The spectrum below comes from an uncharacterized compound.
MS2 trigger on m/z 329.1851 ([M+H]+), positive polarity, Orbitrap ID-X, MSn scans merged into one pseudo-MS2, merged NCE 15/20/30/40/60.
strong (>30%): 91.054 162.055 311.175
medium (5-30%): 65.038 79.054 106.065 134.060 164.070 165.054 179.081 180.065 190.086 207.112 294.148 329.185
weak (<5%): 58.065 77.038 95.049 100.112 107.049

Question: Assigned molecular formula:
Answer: C19H24N2O3
Question: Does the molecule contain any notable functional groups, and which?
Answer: amide, phenol, alcohol, secondary amine, benzene ring
Question: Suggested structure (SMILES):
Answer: CC(CCc1ccccc1)NCC(O)c1ccc(O)c(C(N)=O)c1
Question: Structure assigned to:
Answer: labetalol
